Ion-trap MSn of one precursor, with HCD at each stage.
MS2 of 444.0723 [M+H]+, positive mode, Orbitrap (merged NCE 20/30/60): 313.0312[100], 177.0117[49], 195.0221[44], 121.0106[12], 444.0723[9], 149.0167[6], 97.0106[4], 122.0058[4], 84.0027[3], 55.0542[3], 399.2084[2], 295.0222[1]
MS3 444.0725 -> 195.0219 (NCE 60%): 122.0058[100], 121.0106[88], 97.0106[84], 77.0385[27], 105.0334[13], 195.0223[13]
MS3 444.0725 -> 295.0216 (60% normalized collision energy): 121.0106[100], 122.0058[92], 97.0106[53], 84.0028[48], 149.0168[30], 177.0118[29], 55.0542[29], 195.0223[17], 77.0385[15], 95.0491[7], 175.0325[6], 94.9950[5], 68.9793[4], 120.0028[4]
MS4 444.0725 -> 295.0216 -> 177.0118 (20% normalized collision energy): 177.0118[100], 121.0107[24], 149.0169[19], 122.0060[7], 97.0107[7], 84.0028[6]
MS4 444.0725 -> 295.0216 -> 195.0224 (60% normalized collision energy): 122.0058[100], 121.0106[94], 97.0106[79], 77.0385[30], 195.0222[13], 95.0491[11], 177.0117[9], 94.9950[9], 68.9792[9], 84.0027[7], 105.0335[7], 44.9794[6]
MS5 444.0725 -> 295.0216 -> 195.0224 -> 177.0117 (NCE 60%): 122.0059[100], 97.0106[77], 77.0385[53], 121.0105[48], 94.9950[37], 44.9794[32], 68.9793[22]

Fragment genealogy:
C17H22N3O5S3+ -(C9H15NO3S2)-> C8H7N2O2S+
C17H22N3O5S3+ -(C5H11NO2S)-> C12H11N2O3S2+ -(C4H6O2S)-> C8H5N2OS+
C17H22N3O5S3+ -(C5H11NO2S)-> C12H11N2O3S2+ -(C4H4OS)-> C8H7N2O2S+ -(H2O)-> C8H5N2OS+
What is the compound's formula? C17H21N3O5S3. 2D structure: CN(C(=O)c1cc(-c2cccs2)n(C2CCS(=O)(=O)C2)n1)C1CCS(=O)(=O)C1.
